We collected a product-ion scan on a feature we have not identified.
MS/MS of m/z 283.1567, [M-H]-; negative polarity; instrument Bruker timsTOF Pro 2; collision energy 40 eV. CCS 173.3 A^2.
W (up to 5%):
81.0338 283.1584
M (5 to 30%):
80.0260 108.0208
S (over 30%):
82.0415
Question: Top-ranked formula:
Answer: C16H20N4O
Question: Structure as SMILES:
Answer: Cc1ccc(C2CC(C)N(C(=O)Cc3nc[nH]n3)C2)cc1
